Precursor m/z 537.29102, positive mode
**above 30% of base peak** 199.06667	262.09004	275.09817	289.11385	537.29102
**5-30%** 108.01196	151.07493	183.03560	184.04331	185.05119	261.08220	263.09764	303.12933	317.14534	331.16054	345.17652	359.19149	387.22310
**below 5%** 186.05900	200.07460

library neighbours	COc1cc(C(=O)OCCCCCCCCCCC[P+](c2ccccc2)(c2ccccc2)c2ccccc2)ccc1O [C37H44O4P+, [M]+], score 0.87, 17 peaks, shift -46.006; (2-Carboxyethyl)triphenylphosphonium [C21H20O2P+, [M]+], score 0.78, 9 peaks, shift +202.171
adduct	[M]+
formula	C36H42O2P+
smiles	CC1=C(C)C(=O)C(CCCCCCCCCC[P+](c2ccccc2)(c2ccccc2)c2ccccc2)=CC1=O
name	SKQ-1 ion
instrument	Orbitrap ID-X
collision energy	stepped or merged NCE 20/60
